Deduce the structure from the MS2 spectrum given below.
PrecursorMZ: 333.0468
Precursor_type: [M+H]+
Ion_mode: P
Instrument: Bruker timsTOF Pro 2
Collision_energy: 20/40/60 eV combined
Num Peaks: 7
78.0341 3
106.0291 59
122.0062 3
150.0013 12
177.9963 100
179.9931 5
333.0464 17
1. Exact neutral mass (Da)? 332.0386
2. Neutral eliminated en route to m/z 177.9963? C8H10ClN
3. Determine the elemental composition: C16H13ClN2O2S
4. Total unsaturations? 11
5. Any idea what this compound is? N-(3-chloro-4-methylphenyl)-2-(furan-2-yl)-N-methyl-1,3-thiazole-4-carboxamide
6. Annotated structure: Cc1ccc(N(C)C(=O)c2csc(-c3ccco3)n2)cc1Cl
